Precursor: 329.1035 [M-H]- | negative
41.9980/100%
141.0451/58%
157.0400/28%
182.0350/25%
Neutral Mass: 330.1117
Formula: C19H14N4O2
Fragments: 182.0350 C10H4N3O-
Groups: benzene ring; indole
Name: 2-ethyl-5-[5-(1H-indol-4-yl)-1,2,4-oxadiazol-3-yl]-1,3-benzoxazole
Smiles: CCc1nc2cc(-c3noc(-c4cccc5[nH]ccc45)n3)ccc2o1
Instrument: Orbitrap ID-X
Collision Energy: 60% (normalized)
